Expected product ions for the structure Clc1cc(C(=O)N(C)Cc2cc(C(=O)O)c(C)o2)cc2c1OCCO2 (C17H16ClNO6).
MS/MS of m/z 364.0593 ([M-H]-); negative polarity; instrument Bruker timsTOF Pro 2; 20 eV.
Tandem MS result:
S [30-100%]: 320.069, 364.059 | M [5-30%]: 226.028, 266.023 | W [0-5%]: 137.026, 237.991
